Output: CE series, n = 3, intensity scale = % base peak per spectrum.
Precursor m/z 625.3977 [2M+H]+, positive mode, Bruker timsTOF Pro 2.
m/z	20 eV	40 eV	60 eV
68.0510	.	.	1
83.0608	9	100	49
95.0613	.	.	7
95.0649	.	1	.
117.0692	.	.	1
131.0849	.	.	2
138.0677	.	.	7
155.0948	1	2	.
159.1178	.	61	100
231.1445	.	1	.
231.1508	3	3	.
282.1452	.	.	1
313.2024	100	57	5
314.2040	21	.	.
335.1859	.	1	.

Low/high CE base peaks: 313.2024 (C18H25N4O+) / 159.1178 (C12H15+).
Top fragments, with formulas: 313.2024 C18H25N4O+; 159.1178 C12H15+; 83.0608 C4H7N2+. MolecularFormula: C18H24N4O. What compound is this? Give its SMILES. C1CCc2cc(C(C)NC(=O)NCc3cnn(C)c3)ccc2C1. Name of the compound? 3-[(1-methyl-1H-pyrazol-4-yl)methyl]-1-[1-(5,6,7,8-tetrahydronaphthalen-2-yl)ethyl]urea.
